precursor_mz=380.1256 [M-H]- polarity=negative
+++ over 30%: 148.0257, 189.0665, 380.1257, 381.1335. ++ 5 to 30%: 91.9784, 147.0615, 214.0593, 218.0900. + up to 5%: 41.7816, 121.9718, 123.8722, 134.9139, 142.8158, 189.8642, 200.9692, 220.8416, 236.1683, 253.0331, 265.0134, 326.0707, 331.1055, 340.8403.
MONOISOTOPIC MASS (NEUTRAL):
381.1334
Which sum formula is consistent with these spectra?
C15H22F3N3O3S
Groups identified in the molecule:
sulfonamide, imidazole, trifluoromethyl
Structure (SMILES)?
O=S(=O)(CC1CCCCO1)NCC1CCc2nc(C(F)(F)F)cn2C1
MS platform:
Bruker timsTOF Pro 2
CE:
40 eV
CCS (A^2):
195.9
